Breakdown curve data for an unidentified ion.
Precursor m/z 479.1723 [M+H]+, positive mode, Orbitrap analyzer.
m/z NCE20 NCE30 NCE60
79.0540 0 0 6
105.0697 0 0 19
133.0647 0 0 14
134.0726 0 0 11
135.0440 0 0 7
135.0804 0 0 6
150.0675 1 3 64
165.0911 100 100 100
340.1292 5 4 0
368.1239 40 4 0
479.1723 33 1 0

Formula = C25H23FN4O5
Smiles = COc1ccc(CCn2c(=O)c3ncccc3n(CC(=O)Nc3ccc(F)cc3)c2=O)cc1OC
